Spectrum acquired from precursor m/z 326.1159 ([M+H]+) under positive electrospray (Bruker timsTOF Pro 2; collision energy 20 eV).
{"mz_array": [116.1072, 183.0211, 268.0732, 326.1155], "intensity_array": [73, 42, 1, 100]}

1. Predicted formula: C16H20ClNO4
2. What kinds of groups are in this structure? amide, benzene ring, morpholine, aryl chloride
3. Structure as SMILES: CC1CN(C(=O)Cc2cc(Cl)c3c(c2)OCCO3)C(C)CO1
